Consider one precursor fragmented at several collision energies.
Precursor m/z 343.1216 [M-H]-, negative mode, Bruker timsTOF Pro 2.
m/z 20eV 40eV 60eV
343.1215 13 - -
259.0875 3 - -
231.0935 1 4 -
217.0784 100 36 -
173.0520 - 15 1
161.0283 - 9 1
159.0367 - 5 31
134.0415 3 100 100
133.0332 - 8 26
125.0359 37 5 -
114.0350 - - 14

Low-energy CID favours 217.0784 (C12H10FN2O-), whereas high-energy CID favours 134.0415 (C8H5FN-).
Question: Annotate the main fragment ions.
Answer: 217.0784 C12H10FN2O-; 173.0520 C10H6FN2-; 159.0367 C9H4FN2-; 134.0415 C8H5FN-; 133.0332 C8H4FN-; 125.0359 C5H5N2O2-; 114.0350 C8H4N-
Question: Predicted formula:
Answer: C17H17FN4O3
Question: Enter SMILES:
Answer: Cc1noc(C2CN(C(=O)c3cc4cc(F)ccc4[nH]3)CC(C)O2)n1
